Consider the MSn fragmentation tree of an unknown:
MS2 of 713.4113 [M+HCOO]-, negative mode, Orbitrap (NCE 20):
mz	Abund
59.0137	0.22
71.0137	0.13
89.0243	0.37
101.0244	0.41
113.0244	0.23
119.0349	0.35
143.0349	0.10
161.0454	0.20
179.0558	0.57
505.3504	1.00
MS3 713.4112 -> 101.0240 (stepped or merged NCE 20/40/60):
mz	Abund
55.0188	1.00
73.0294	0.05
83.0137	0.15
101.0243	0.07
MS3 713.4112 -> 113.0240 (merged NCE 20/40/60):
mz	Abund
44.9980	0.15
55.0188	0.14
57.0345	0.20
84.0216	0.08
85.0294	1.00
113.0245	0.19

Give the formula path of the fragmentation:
C37H61O13- -(C33H56O10)-> C4H5O3-
C37H61O13- -(C32H56O10)-> C5H5O3-
formula	C36H60O11
class	Prenol lipids / Terpene glycosides
smiles	CC(CCC(O)C(C)(C)O)C1CCC2(C)C3CCC4C(C)(C(=O)OC5OC(CO)C(O)C(O)C5O)C(O)CC(O)C45CC35CCC12C
